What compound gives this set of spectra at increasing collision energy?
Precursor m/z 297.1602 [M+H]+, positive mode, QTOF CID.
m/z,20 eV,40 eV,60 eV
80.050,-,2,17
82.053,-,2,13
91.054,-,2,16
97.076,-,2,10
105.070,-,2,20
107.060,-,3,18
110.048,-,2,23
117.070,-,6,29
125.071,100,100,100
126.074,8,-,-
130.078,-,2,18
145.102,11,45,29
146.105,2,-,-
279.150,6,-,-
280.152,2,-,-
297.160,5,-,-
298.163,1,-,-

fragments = 145.102 C11H13+, 130.078 C10H10+, 125.071 C6H9N2O+, 117.070 C9H9+, 110.048 C5H6N2O+, 107.060 C6H7N2+, 105.070 C8H9+, 97.076 C5H9N2+
formula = C18H20N2O2
smiles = Cn1cccc(NC(=O)Cc2ccc3c(c2)CCCC3)c1=O
name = N-(1-methyl-2-oxo-1,2-dihydropyridin-3-yl)-2-(5,6,7,8-tetrahydronaphthalen-2-yl)acetamide
